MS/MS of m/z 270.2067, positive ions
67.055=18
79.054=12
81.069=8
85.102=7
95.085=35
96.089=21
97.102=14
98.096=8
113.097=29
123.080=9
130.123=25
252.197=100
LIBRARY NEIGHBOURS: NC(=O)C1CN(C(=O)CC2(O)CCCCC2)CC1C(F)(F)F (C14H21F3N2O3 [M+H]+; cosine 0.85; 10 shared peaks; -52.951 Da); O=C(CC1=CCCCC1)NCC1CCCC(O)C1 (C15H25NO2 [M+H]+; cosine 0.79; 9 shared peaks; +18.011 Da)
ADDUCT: [M+H]+
CANDIDATE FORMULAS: C15H27NO3 (+1.2 ppm), C8H24FN7O2 (+7.0 ppm), C13H24FN5 (-8.0 ppm)
FORMULA: C15H27NO3
FRAGMENTS: 252.197 C15H26NO2+; 113.097 C7H13O+; 95.085 C7H11+
NEUTRAL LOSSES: H2O (water) to 252.197
RDBE: 3
SMILES: CC(NC(=O)CC1(O)CCCCC1)C1CCOCC1
INSTRUMENT: Bruker timsTOF Pro 2
COLLISION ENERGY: stepped 20/40/60 eV
CCS: 165.8
